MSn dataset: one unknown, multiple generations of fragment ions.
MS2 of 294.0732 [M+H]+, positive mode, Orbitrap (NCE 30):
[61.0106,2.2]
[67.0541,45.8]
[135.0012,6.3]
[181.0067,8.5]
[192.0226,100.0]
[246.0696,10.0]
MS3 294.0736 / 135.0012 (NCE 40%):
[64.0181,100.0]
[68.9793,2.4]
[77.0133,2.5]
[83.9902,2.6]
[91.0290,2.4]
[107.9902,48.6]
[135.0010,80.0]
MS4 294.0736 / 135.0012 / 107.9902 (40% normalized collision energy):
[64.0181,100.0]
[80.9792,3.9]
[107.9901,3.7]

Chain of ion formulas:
C13H16N3OS2+, minus C7H13NOS gives C6H3N2S+, minus CHN gives C5H2NS+
- Suggest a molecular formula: C13H15N3OS2
- Elucidated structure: N1(C(=O)c2ncnc3sccc23)CCCC1CSC
